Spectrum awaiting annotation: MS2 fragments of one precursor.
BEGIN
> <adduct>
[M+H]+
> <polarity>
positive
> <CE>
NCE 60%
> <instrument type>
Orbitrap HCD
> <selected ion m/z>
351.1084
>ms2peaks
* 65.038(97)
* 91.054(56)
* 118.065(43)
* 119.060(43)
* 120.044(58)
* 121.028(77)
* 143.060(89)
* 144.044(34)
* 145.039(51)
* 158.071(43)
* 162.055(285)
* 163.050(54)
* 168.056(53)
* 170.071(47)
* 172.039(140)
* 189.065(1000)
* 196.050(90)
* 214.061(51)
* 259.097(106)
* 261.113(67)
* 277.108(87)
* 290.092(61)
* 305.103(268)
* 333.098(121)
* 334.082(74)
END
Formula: C18H14N4O4
Groups: carboxylic acid, aniline nitrogen, benzene ring, pyrimidine
Smiles: O=C(O)c1ccc(Nc2nccc(Nc3cccc(C(=O)O)c3)n2)cc1
